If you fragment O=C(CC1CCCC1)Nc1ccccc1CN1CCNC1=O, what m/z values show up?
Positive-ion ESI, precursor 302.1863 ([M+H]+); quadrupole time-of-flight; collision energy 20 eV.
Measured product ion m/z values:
83.086  4.7 "C6H11+" / 99.056  27.2 "C4H7N2O+" / 106.066  100.0 "C7H8N+" / 111.081  2.7 "C7H11O+" / 174.103  2.5 "C10H12N3+" / 192.114  62.2 "C10H14N3O+" / 216.139  21.6 "C14H18NO+" / 284.176  6.3 "C17H22N3O+" / 302.187  13.5 "C17H24N3O2+"
CCS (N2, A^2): 173.4
